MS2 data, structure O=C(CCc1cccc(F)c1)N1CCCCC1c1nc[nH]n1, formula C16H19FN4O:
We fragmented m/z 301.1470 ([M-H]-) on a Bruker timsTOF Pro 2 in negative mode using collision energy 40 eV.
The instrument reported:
High, over 30%: 151.0989 [C7H11N4-]. Mid, 5 to 30%: 134.0703	166.0669 [C9H9FNO-]. Low, up to 5%: 123.0594	149.0398.
